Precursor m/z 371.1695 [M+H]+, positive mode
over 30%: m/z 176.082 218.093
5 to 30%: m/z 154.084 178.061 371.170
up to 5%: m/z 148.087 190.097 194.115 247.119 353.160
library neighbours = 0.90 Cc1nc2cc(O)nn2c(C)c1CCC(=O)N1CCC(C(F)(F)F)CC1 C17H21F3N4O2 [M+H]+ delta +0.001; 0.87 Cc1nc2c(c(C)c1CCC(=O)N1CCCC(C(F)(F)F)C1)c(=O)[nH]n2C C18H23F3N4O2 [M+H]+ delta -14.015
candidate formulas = C17H21F3N4O2 (+1.5 ppm), C14H28ClFN4O2S (+4.5 ppm), C17H30ClF2O2P (-4.8 ppm); 78 CHNOPSFCl formulas within 10 ppm
formula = C17H21F3N4O2
precursor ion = C17H22F3N4O2+
smiles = Cc1nc2cc(O)nn2c(C)c1CCC(=O)N1CC(C)(CC(F)(F)F)C1
instrument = Bruker timsTOF Pro 2
collision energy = 40 eV
ccs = 182.2
